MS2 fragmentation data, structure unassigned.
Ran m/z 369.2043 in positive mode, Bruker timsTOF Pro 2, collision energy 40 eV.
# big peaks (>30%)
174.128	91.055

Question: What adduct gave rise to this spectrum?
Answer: [M+H]+
Question: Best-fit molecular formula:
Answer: C19H24N6O2
Question: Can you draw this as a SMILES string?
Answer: NC(=O)c1cn(C2CN(C(=O)C3CCCCN3Cc3ccccc3)C2)nn1
